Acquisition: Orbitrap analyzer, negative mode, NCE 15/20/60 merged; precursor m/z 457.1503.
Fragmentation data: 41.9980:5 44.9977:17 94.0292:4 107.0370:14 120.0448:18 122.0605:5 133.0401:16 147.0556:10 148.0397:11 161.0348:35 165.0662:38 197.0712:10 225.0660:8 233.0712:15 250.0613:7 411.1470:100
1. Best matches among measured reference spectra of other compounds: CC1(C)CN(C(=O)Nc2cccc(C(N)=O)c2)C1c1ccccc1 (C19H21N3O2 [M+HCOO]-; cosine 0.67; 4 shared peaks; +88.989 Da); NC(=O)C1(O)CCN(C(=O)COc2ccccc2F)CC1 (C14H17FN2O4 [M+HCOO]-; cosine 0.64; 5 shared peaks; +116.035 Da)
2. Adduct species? [M+HCOO]-
3. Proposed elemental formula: C24H20N4O3
4. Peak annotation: 225.0660 C13H9N2O2-; 197.0712 C12H9N2O-; 165.0662 C8H9N2O2-; 161.0348 C8H5N2O2-; 148.0397 C8H6NO2-; 147.0556 C8H7N2O-; 133.0401 C7H5N2O-; 120.0448 C7H6NO-
5. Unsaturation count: 17
6. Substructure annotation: amide, lactam, benzene ring, pyridine, indole
7. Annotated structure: O=C(CN1C(=O)c2cccnc2Oc2ccccc21)NCCc1c[nH]c2ccccc12
